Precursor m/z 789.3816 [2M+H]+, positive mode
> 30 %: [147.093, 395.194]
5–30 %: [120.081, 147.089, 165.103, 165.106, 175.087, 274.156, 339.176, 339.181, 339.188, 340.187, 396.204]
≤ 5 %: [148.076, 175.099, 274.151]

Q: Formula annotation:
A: C19H22N8O2
Q: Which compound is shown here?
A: 3-[N-phenyl-1-(1-{[1,2,3,4]tetrazolo[1,5-b]pyridazin-6-yl}piperidin-4-yl)formamido]propanamide
Q: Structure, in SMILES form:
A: NC(=O)CCN(C(=O)C1CCN(c2ccc3nnnn3n2)CC1)c1ccccc1
Q: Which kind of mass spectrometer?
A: Bruker timsTOF Pro 2
Q: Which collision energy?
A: 40 eV
Q: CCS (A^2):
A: 264.5
